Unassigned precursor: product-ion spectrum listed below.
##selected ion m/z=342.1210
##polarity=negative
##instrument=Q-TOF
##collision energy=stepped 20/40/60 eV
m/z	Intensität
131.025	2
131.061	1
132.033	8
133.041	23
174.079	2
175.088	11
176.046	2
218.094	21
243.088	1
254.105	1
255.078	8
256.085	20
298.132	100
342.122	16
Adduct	[M-H]-
Formula	C16H17N5O4
Smiles	CC(C)n1c(=O)[nH]c2ccc(C(=O)Nc3ccn(CC(=O)O)n3)cc21
